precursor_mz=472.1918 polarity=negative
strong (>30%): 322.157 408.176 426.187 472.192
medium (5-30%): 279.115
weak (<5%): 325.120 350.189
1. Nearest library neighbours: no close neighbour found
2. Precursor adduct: [M+HCOO]-
3. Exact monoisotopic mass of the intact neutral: 427.1930
4. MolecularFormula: C23H29N3O3S
5. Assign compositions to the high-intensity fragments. 426.187 C23H28N3O3S-; 408.176 C23H26N3O2S-; 350.189 C21H24N3O2-; 322.157 C19H20N3O2-; 279.115 C17H15N2O2-
6. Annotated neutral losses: CH2O2 (formic acid from the adduct) to 426.187
7. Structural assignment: Cc1ccc(CNC(=O)c2cccc(CNC(=O)N3CCS(=O)CC(C)C3)c2)cc1
8. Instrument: Bruker timsTOF Pro 2
9. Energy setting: 20 eV
10. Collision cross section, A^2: 208.5
